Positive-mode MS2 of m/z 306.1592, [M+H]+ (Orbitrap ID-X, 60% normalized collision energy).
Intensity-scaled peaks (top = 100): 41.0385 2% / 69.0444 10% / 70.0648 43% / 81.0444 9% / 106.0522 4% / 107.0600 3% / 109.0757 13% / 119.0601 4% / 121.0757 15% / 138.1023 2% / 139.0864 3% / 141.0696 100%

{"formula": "C19H19N3O", "smiles": "O=C(Cc1cccc2ccccc12)N1CC(Cn2ccnc2)C1"}
